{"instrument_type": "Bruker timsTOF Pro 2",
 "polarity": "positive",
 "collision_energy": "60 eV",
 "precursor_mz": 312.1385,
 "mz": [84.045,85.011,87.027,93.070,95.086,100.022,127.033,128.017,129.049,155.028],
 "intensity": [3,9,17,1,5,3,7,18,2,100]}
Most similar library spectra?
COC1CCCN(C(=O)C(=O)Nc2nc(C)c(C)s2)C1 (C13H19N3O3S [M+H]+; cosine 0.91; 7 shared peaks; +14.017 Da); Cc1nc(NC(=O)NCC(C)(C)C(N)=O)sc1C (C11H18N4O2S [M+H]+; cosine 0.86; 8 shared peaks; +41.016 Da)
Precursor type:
[M+H]+
Possible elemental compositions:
C22H17NO (+0.7 ppm), C14H21N3O3S (+2.8 ppm), C9H19F2N7OS (-8.9 ppm); 33 CHNOPSFCl formulas within 10 ppm
Proposed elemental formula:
C14H21N3O3S
Structure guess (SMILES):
C1CCCCC1(O)CNC(=O)C(=O)Nc1nc(C)c(C)s1
